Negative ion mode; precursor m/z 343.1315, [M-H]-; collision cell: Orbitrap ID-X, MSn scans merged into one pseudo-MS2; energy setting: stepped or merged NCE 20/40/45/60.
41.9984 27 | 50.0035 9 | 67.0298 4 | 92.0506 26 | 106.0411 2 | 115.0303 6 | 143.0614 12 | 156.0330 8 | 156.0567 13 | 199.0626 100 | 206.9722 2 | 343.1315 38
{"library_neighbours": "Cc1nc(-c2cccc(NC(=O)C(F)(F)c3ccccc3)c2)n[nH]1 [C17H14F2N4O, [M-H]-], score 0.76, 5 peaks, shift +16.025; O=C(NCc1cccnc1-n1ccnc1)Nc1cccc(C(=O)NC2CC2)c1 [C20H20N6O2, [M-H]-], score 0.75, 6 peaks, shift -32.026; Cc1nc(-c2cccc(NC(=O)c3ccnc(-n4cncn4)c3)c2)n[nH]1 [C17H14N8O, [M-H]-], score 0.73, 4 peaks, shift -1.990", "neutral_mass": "344.1386", "formula": "C19H16N6O", "smiles": "Cc1nc(-c2cccc(NC(=O)c3ccc(-n4ccnc4)cc3)c2)n[nH]1"}
